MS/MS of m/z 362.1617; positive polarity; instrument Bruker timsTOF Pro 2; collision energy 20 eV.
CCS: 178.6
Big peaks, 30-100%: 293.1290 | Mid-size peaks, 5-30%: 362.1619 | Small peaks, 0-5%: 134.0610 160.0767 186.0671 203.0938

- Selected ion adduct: [M+H]+
- Formula: C20H19N5O2
- Assign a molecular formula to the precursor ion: C20H20N5O2+
- Anyone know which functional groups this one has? amide; lactam; benzene ring
- Top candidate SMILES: c1ccc(C(=O)NC2CC(=O)N(c3ccccc3)C2)c(Cn2cncn2)c1
